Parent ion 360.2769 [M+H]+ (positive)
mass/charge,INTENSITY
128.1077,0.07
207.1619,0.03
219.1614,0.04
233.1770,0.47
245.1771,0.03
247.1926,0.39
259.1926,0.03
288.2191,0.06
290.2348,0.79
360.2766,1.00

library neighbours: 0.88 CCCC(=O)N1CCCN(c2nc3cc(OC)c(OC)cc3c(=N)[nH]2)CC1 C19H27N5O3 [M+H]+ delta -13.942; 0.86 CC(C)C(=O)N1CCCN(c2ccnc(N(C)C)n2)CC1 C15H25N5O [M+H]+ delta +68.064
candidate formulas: C17H34FN5O2 (-0.1 ppm), C19H38ClN3O (-2.0 ppm), C20H33N5O (+3.1 ppm); 8 CHNOPSFCl formulas within 10 ppm
formula: C20H33N5O
precursor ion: C20H34N5O+
fragments: 290.2348 C16H28N5+, 288.2191 C16H26N5+, 247.1926 C14H23N4+, 233.1770 C13H21N4+, 128.1077 C7H14NO+
smiles: C1CCN(c2nccc(N3CCCC(C)(C)C3)n2)CCN1C(=O)C(C)C
instrument: Bruker timsTOF Pro 2
collision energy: 40 eV
ccs: 185.9
